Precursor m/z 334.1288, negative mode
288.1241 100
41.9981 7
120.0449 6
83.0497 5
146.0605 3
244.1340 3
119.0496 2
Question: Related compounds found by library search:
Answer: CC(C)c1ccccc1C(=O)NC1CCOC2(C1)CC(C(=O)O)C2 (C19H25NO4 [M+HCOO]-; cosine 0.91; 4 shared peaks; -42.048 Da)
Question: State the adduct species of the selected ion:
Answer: [M+HCOO]-
Question: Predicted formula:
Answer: C16H19NO4
Question: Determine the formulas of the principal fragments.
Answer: 288.1241 C16H18NO4-; 120.0449 C7H6NO-; 41.9981 CNO-
Question: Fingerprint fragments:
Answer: 41.9981 = cyanate
Question: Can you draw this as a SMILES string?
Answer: CCOC1CC2(C1)CC2NC(=O)c1cccc(C(=O)O)c1
Question: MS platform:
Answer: Orbitrap ID-X
Question: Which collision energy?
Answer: NCE 15/20/60 merged
